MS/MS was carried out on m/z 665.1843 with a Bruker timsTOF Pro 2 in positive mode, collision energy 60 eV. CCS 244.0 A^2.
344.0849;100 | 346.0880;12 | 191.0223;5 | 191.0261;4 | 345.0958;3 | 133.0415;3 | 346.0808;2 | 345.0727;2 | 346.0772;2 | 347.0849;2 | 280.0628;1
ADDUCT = [2M+Na]+
FORMULA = C15H19N3OS2
PRECURSOR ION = C30H38N6NaO2S4+
FRAGMENTS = 191.0261 C7H8N2NaOS+
SMILES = Cc1csc(CCNC(=O)N(Cc2cccs2)C2CC2)n1
NAME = 1-cyclopropyl-3-[2-(4-methyl-1,3-thiazol-2-yl)ethyl]-1-[(thiophen-2-yl)methyl]urea
